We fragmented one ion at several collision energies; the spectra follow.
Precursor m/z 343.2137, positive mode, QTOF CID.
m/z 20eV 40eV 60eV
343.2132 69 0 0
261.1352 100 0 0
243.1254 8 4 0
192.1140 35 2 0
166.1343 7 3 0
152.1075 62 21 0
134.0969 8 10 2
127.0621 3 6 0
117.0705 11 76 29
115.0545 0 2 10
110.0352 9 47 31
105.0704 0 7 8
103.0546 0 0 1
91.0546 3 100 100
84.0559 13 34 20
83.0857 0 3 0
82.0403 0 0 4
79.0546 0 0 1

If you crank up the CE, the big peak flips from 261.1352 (C13H17N4O2+) to 91.0546 (C7H7+).
1. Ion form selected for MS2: [M+H]+
2. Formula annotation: C19H26N4O2
3. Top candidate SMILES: O=C(Nc1ccnn1C1CCCCC1)NC(CO)Cc1ccccc1
